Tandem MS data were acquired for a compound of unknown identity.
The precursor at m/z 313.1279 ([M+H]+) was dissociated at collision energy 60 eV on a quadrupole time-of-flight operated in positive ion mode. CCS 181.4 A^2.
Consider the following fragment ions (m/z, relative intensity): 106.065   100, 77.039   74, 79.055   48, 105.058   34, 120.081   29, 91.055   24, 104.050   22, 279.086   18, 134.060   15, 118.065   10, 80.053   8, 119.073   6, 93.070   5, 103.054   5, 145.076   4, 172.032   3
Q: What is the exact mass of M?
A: 312.1198
Q: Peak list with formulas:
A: 120.081 C8H10N+; 106.065 C7H8N+; 91.055 C7H7+; 79.055 C6H7+; 77.039 C6H5+
Q: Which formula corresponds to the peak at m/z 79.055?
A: C6H7+
Q: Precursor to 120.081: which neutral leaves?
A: C6H6F3N3O
Q: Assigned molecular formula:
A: C14H15F3N4O
Q: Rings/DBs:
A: 8
Q: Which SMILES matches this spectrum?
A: CN(C)c1cccc(C(=O)Nc2cc(C(F)(F)F)n(C)n2)c1
